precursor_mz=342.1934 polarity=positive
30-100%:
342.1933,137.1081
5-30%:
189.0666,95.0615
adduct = [M+H]+
neutral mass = 341.1852
formula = C18H23N5O2
smiles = CCn1c(=O)[nH]c2ccc(C(=O)NC(c3cnn(C)c3)C(C)C)cc21
name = 3-ethyl-N-[2-methyl-1-(1-methyl-1H-pyrazol-4-yl)propyl]-2-oxo-2,3-dihydro-1H-1,3-benzodiazole-5-carboxamide
instrument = Bruker timsTOF Pro 2
collision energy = 20 eV
ccs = 196.9
